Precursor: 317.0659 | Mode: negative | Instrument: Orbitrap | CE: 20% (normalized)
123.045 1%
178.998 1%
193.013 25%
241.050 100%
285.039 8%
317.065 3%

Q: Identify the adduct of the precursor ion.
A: [M-H]-
Q: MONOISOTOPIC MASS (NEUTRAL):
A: 318.0740
Q: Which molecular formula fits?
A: C16H14O7
Q: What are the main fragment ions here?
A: 285.039 C15H9O6-; 241.050 C14H9O4-; 193.013 C9H5O5-
Q: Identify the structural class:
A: Benzene and substituted derivatives / Benzophenones
Q: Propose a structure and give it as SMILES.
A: COC(=O)c1cc(O)cc(O)c1C(=O)c1c(O)cc(C)cc1O
Q: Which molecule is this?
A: methyl 2-(2,6-dihydroxy-4-methylbenzoyl)-3,5-dihydroxybenzoate
Q: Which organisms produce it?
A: Aspergillus wentii
